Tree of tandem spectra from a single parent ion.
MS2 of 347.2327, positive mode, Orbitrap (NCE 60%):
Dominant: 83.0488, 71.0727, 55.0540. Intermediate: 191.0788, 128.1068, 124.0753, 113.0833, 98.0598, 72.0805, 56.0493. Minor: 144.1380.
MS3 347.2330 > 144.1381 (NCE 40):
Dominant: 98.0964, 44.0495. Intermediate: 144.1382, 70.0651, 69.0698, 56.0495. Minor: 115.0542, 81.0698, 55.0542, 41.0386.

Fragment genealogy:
C20H31N2O3+ -(C12H13NO2)-> C8H18NO+
Q: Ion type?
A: [M+H]+
Q: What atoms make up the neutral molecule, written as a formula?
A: C20H30N2O3
Q: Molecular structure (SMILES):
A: c1c(OCC(=O)N2CCN(CC)C3(CCOC3)C2)cccc1C(C)C
